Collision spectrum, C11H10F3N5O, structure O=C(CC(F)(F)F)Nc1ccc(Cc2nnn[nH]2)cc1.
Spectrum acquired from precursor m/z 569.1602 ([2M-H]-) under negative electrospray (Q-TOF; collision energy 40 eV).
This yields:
m/z 256.070 <69>  284.076 <1000>
Collision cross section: 217.4
